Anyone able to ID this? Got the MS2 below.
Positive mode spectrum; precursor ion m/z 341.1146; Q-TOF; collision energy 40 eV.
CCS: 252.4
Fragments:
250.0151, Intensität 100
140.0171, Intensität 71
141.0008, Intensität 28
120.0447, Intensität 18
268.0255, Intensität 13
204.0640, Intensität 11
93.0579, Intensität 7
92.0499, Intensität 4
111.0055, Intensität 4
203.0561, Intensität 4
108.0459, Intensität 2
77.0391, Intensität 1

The [M+NH4]+ assignment implies a neutral mass of 341.1146 - 18.0338 = 323.0808 Da.
Taking C13H16F3NO3S from the 67 candidates at 10 ppm (+1.5 ppm error, RDBE 5).
The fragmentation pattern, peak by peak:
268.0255 C9H9F3NO3S+, loss of C4H11N
250.0151 C9H7F3NO2S+, loss of C4H13NO
204.0640 C9H9F3NO+, loss of C4H11NO2S
141.0008 C6H5O2S+, loss of C7H15F3N2O
120.0447 C7H6NO+, loss of C6H14F3NO2S
111.0055 C3H2F3O+, loss of C10H18N2O2S
92.0499 C6H6N+, loss of C7H14F3NO3S
Suggested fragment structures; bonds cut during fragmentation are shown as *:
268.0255 *S(=O)(=O)c1ccc(NC(=O)CC(F)(F)F)cc1
204.0640 *c1ccc(NC(=O)CC(F)(F)F)cc1
141.0008 *c1ccc(S(*)(=O)=O)cc1
120.0447 *C(=O)Nc1ccc(*)cc1
Pretty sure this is 3,3,3-trifluoro-N-[4-(2-methylpropane-2-sulfonyl)phenyl]propanamide, C13H16F3NO3S, SMILES CC(C)(C)S(=O)(=O)c1ccc(NC(=O)CC(F)(F)F)cc1.
